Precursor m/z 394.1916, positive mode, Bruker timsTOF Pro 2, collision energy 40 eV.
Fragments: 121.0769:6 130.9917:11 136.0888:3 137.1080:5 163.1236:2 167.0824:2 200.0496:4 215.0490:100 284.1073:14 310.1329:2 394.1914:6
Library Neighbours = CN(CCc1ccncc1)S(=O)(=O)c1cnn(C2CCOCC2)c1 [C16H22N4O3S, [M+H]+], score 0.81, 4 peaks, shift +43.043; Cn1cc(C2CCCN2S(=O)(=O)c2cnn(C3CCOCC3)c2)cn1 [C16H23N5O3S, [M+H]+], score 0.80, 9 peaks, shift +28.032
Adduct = [M+H]+
Neutral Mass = 393.1835
Formula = C18H27N5O3S
Smiles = n1c(C)c(C2CCCN2S(=O)(=O)c2cnn(C3CCOCC3)c2)c(C)n1C
